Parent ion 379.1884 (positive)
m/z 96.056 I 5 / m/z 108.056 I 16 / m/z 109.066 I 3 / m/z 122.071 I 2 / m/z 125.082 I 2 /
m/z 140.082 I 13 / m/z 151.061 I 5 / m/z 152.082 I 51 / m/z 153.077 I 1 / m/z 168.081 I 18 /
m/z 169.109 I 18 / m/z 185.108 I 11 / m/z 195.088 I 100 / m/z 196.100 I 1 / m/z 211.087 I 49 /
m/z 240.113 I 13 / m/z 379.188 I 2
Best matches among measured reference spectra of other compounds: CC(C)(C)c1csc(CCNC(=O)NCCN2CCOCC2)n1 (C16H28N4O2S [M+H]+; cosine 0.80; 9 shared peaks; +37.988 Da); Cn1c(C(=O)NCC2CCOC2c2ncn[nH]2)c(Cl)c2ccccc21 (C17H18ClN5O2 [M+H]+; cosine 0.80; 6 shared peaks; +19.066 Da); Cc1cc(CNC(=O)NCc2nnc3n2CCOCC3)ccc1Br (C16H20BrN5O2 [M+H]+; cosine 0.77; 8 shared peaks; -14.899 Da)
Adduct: [M+H]+
Neutral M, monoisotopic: 378.1804
Formula: C20H22N6O2
Determine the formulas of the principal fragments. 240.113 C14H14N3O+, 211.087 C13H11N2O+, 195.088 C8H11N4O2+, 169.109 C7H13N4O+, 168.081 C12H10N+, 152.082 C7H10N3O+, 140.082 C6H10N3O+, 108.056 C5H6N3+
Which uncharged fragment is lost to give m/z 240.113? C6H9N3O
Number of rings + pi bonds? 13
Can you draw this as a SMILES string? O=C(NCc1ccc(-c2ccncc2)cc1)NCc1nnc2n1CCOCC2
Which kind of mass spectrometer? Bruker timsTOF Pro 2
Energy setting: 40 eV
CCS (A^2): 189.0
